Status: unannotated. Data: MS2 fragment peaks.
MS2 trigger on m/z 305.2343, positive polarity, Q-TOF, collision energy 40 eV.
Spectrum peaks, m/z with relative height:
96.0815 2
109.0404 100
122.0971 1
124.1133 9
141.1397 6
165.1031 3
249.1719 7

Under [M+H]+, neutral M equals 305.2343 - 1.0073 = 304.2270 Da.
10 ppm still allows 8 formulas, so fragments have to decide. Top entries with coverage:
C14H29FN4O2 -1.4 ppm, 13%
C17H28N4O +2.3 ppm, 100%
C15H33N2O2P -3.1 ppm, 13%
C10H25FN10 +7.4 ppm, 22%
C17H28N4O accounts for m/z 109.0404 as C5H5N2O+, something the runner-up C10H25FN10 cannot do.
Formula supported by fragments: C17H28N4O, +2.3 ppm, RDBE 6.
Proposed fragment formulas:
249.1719 C13H21N4O+, loss of butene (C4H8)
165.1031 C9H13N2O+, loss of C8H16N2
141.1397 C8H17N2+, loss of C9H12N2O
124.1133 C8H14N+, loss of C9H15N3O
109.0404 C5H5N2O+, loss of C12H24N2
Here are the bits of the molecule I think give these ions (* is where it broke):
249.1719 *n1ncc(C(=O)NC2CCN3CCCCC23)c1C
165.1031 *C(=O)c1cnn(C(C)(C)C)c1C
141.1397 *NC1CCN2CCCCC12
124.1133 *C1CCN2CCCCC12
The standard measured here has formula C17H28N4O and structure Cc1c(C(=O)NC2CCN3CCCCC23)cnn1C(C)(C)C.
